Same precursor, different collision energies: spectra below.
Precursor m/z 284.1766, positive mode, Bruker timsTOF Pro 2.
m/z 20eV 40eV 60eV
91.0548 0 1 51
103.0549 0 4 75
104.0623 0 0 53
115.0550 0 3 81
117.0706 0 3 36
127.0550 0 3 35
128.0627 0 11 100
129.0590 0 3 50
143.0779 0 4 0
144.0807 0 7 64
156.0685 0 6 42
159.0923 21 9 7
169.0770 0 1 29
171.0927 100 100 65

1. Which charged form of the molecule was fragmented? [M+H]+
2. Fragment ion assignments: 171.0927 C11H11N2+; 169.0770 C11H9N2+; 159.0923 C10H11N2+; 156.0685 C10H8N2+; 144.0807 C10H10N+; 129.0590 C9H7N+; 104.0623 C8H8+; 103.0549 C8H7+
3. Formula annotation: C17H21N3O
4. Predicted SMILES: Cc1cc(-n2cccn2)ccc1CNC(=O)C(C)C1CC1
